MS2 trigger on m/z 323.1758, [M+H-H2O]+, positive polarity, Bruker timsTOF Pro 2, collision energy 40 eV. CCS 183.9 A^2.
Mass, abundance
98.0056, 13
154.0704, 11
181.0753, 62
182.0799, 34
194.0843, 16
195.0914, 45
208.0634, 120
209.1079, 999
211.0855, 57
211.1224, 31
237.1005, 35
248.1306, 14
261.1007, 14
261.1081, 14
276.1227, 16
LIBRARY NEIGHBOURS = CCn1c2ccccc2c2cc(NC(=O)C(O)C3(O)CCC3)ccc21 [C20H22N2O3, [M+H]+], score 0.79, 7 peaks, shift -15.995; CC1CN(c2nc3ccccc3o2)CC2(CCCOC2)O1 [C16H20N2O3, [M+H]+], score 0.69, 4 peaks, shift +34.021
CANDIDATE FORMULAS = C20H24N2O3 (+1.2 ppm), C15H27F3N2OS (-1.6 ppm), C11H29N6O2PS (-5.7 ppm), C16H30ClFO4 (-7.6 ppm); 42 CHNOPSFCl formulas within 10 ppm
FORMULA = C20H24N2O3
FRAGMENTS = 237.1005 C15H13N2O+; 211.1224 C14H15N2+; 211.0855 C13H11N2O+; 209.1079 C14H13N2+; 208.0634 C13H8N2O+; 195.0914 C13H11N2+; 181.0753 C12H9N2+
SMILES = CCn1c2ccccc2c2cc(NC(=O)C(O)C(C)(O)CC)ccc21
NAME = N-(9-ethyl-9H-carbazol-3-yl)-2,3-dihydroxy-3-methylpentanamide
